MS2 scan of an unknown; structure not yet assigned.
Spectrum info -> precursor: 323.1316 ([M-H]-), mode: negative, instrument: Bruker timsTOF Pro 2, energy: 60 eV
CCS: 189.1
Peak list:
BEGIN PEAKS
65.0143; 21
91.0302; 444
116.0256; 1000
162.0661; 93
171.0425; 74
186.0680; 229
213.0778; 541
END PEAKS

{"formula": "C18H17FN4O", "smiles": "CCc1cc(=O)[nH]c(-c2ccc(NCc3ccc(F)cc3)nc2)n1"}
